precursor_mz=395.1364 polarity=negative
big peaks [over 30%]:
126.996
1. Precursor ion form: [M+HCOO]-
2. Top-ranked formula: C18H23ClN2O3
3. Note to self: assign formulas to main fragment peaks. 126.996 C6H4ClO-
4. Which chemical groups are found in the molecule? amide; benzene ring; piperidine; aryl chloride
5. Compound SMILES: O=C(CCOc1ccc(Cl)cc1)NC1CCN(C(=O)C2CC2)CC1
6. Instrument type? Bruker timsTOF Pro 2
7. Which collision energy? 40 eV
8. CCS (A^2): 199.7
